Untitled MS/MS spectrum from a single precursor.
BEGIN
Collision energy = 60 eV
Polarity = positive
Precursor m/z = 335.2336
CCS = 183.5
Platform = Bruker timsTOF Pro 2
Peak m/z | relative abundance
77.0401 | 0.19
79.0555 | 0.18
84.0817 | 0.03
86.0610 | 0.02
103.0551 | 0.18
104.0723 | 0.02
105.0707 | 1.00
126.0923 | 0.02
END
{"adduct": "[M+H]+", "neutral_mass": "334.2256", "precursor_ion": "C19H31N2O3+", "fragments": "105.0707 C8H9+; 103.0551 C8H7+; 77.0401 C6H5+", "diagnostic_ions": "77.0401 = phenyl", "formula": "C19H30N2O3", "rdbe": "6", "groups": "amide, tertiary amine, benzene ring, morpholine", "smiles": "Cc1cccc(CN2CC(COCC(=O)N(C)C)OC(C)(C)C2)c1"}
